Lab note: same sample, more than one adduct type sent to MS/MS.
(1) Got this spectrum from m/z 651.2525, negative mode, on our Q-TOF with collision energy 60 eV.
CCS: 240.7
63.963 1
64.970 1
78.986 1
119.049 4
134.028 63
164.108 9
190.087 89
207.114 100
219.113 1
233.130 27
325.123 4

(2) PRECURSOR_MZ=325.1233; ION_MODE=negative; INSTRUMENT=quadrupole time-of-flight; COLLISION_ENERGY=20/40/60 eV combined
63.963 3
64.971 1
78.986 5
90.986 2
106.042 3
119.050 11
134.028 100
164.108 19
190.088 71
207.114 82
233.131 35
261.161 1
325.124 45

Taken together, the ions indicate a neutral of 326.1299 from 651.2525 as [2M-H]-, 326.1306 from 325.1233 as [M-H]-.
- Empirical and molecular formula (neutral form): C15H22N2O4S
- Annotated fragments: from the [2M-H]- precursor, 233.130 C13H17N2O2-, 207.114 C11H15N2O2-, 190.087 C11H12NO2-, 164.108 C10H14NO-, 134.028 C4H8NO2S-
- Structure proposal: c1cc(O)ccc1CCC(C)NC(=O)N1CCS(=O)(=O)CC1
